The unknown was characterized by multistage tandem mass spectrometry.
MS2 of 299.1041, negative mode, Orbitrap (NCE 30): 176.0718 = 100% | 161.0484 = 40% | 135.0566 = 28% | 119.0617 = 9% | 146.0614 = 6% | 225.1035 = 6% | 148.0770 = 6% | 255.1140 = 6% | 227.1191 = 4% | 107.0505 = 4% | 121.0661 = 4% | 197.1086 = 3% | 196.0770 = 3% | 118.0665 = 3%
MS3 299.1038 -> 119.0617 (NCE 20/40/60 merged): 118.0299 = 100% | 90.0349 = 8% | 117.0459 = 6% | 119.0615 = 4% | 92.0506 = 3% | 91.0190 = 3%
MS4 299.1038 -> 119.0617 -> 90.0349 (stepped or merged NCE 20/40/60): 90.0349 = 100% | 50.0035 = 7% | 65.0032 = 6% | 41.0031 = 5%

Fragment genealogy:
C16H15N2O4- -(C9H8O4)-> C7H7N2- -(CH3N)-> C6H4N-
PRECURSOR_TYPE: [M-H]-. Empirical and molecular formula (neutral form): C16H16N2O4. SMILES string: COc1cccc(CN(C)C(=O)c2ccc(C(=O)O)cn2)c1.
